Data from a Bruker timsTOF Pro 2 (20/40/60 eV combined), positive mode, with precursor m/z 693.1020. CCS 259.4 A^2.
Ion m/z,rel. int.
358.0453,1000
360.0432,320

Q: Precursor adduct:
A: [2M+Na]+
Q: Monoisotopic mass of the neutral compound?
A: 335.0561
Q: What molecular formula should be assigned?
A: C16H14ClNO5
Q: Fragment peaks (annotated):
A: 358.0453 C16H14ClNNaO5+
